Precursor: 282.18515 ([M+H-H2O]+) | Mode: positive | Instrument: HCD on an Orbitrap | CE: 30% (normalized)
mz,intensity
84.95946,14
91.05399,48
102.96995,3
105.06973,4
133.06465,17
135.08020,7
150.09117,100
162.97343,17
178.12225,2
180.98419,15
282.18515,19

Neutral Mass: 299.1885
Precursor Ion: C19H24NO+
Fragments: 150.09117 C9H12NO+, 135.08020 C9H11O+, 133.06465 C9H9O+, 105.06973 C8H9+, 91.05399 C7H7+
Diagnostic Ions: 91.05399 = benzyl/tropylium
Formula: C19H25NO2
Rdbe: 8
Class: Phenylpropanes
Groups: phenol, alcohol, secondary amine, benzene ring
Name: Lopac-N-153
Smiles: CC(CCc1ccccc1)NC(C)C(O)c1ccc(O)cc1
